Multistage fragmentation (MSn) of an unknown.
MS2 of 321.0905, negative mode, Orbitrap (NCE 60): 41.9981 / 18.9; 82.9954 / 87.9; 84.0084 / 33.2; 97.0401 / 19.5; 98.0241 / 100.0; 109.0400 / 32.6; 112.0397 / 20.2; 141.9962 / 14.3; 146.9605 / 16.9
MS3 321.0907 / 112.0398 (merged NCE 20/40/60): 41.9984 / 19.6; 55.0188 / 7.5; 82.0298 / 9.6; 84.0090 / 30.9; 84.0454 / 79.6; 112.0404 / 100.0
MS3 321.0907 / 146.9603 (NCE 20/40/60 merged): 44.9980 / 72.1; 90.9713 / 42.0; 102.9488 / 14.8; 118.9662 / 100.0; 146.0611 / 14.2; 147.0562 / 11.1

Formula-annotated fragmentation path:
C15H17N2O4S-, minus C10H11NO2S gives C5H6NO2-
What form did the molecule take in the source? [M-H]-. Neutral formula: C15H18N2O4S. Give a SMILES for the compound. O=C(CN1C(=O)CCC1=O)NC1(c2cccs2)CCOCC1.
